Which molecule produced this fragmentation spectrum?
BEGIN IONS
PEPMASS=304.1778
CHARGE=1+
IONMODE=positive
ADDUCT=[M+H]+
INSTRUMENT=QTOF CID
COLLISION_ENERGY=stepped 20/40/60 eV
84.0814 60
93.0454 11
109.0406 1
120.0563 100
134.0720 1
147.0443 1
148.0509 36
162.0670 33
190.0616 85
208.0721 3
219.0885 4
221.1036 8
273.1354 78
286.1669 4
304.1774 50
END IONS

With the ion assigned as [M+H]+, the free molecule has mass 304.1778 - 1.0073 = 303.1705.
Neutral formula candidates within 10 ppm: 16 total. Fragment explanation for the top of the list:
C10H24F3N5S +0.2 ppm, 56%
C15H21N5O2 +3.3 ppm, 99%
C10H22ClN9 +6.1 ppm, 75%
C10H21F4N5O +7.6 ppm, 56%
C10H19F2N9 -8.7 ppm, 57%
Annotation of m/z 286.1669 as C15H20N5O+ requires C15H21N5O2; C10H22ClN9 cannot supply it.
Formula C15H21N5O2 matches the most product ion signal (+3.3 ppm, 8 rings plus double bonds).
So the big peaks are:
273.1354 C14H17N4O2+, loss of methylamine (CH5N)
190.0616 C9H8N3O2+, loss of C6H14N2
162.0670 C8H8N3O+, loss of C7H14N2O
148.0509 C7H6N3O+, loss of C8H16N2O
120.0563 C6H6N3+, loss of C9H16N2O2
93.0454 C5H5N2+, loss of C10H17N3O2
84.0814 C5H10N+, loss of C10H12N4O2; tetrahydropyridinium (piperidine type)
Observed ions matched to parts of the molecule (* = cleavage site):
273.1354 *C1CCCN(C(=O)c2nc(-c3cnn(C)c3)oc2C)C1
190.0616 *C(=O)c1nc(-c2cnn(C)c2)oc1C
162.0670 *c1nc(-c2cnn(C)c2)oc1C
Final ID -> C1CC(NC)CN(C(=O)c2nc(-c3cnn(C)c3)oc2C)C1 | C15H21N5O2
